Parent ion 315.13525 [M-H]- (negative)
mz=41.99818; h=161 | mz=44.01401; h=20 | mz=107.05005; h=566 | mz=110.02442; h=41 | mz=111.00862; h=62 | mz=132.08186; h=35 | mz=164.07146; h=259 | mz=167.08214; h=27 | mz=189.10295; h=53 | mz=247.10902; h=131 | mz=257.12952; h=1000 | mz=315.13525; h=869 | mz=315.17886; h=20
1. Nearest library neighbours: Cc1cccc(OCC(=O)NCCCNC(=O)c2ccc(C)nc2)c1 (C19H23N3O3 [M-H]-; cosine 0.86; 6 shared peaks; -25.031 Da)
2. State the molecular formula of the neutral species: C17H20N2O4
3. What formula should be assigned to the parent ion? C17H19N2O4-
4. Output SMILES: Cc1ccccc1OCC(=O)NCCCNC(=O)c1ccco1
5. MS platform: Orbitrap ID-X
6. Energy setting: 20% (normalized)
